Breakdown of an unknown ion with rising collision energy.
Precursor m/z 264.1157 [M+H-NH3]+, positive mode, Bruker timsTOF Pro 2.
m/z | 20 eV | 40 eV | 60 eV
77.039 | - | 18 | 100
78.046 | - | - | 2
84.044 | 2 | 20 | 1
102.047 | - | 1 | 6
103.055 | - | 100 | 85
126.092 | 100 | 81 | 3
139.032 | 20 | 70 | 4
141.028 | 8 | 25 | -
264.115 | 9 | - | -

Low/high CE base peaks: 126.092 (C7H12NO+) / 77.039 (C6H5+).
1. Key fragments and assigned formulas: 139.032 C8H8Cl+, 126.092 C7H12NO+, 103.055 C8H7+, 84.044 C4H6NO+, 77.039 C6H5+
2. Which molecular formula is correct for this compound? C15H21ClN2O
3. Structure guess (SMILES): CC(c1ccccc1Cl)N(C(=O)CCCN)C1CC1
